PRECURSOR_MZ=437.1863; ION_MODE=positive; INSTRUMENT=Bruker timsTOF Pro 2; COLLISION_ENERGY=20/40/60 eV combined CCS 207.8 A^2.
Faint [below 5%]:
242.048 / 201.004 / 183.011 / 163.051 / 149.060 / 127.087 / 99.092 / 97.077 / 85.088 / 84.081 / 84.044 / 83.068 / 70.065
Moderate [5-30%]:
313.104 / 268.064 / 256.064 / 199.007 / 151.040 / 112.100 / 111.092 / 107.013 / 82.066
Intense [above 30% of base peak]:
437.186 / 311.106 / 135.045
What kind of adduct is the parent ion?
[M+H]+
Formulas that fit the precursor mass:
C20H28N4O5S (+2.3 ppm), C18H25ClF4N6 (+5.7 ppm), C25H28N2O3S (-7.0 ppm); 187 CHNOPSFCl formulas within 10 ppm
From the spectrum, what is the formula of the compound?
C20H28N4O5S
Precursor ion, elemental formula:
C20H29N4O5S+
Inferred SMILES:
c12ccc(S(=O)(=O)N3CCCN(Cc4noc(C(C)(C)C)n4)CC3)cc1OCCO2
